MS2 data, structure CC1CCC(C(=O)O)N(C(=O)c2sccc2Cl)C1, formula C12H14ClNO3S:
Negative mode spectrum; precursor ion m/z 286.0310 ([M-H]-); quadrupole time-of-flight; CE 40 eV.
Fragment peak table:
Intense [30-100%]: [116.956 [C4H2ClS-]; 206.065 [C11H12NOS-]]
Moderate [5-30%]: [82.995 [C4H3S-]; 108.975 [C5HOS-]; 109.011; 180.049 [C9H10NOS-]]
Faint [0-5%]: [150.001 [C7H4NOS-]; 168.067 [C8H10NO3-]]
CCS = 162.9
